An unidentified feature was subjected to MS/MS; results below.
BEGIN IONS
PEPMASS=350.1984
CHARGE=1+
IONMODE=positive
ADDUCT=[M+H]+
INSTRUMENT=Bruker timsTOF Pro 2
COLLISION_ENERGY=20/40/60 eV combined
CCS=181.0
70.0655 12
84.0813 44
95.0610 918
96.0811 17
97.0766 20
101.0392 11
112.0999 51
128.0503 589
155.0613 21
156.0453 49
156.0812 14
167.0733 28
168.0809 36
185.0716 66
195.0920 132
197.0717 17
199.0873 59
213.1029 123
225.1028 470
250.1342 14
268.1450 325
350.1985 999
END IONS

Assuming [M+H]+, what neutral mass results? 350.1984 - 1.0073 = 349.1911 Da.
Entry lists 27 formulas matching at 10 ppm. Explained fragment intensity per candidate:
C17H24FN5O2 -0.8 ppm, 68%
C12H25ClFN9 +1.6 ppm, 72%
C18H28N3O2P -2.3 ppm, 68%
C20H23N5O +2.5 ppm, 100%
C12H27N7O3S +4.3 ppm, 72%
The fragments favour C20H23N5O (+2.5 ppm; RDBE 12).
Fragments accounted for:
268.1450 C16H18N3O+, loss of C4H6N2
225.1028 C14H13N2O+, loss of C6H11N3
213.1029 C13H13N2O+, loss of C7H11N3
199.0873 C12H11N2O+, loss of C8H13N3
195.0920 C13H11N2+, loss of C7H13N3O
185.0716 C11H9N2O+, loss of C9H15N3
128.0503 C9H6N+, loss of C11H18N4O
112.0999 C6H12N2+, loss of C14H12N3O
95.0610 C5H7N2+, loss of C15H17N3O
Assigned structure Cn1ccnc1CN1CCCN(C(=O)c2ccc3ccccc3n2)CC1; molecular formula C20H23N5O.
